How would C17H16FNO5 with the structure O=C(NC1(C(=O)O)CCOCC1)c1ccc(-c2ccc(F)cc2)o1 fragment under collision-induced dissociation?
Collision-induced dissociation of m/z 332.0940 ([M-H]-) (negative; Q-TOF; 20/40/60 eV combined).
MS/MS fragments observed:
141.034 = 8 [C10H5O-] | 160.033 = 9 [C10H5FO-] | 161.041 = 78 [C10H6FO-] | 162.040 = 13 | 187.020 = 7 [C11H4FO2-]
258.093 = 3 [C15H13FNO2-] | 288.105 = 86 [C16H15FNO3-] | 332.094 = 100 [C17H15FNO5-]
Collision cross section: 181.8
